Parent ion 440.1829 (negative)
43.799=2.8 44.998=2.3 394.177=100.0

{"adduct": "[M+HCOO]-", "candidate_formulas": "C22H25N3O4 (+0.5 ppm), C19H26FN3O5 (-2.4 ppm), C15H27F6N3S (+4.3 ppm); 44 CHNOPSFCl formulas within 5 ppm", "formula": "C22H25N3O4", "groups": "amide; benzene ring; pyrrolidine", "smiles": "CCOc1ccccc1C(=O)N1CCCC1C(=O)Nc1cccc(C(=O)NC)c1", "instrument": "Orbitrap ID-X", "collision_energy": "15% (normalized)"}
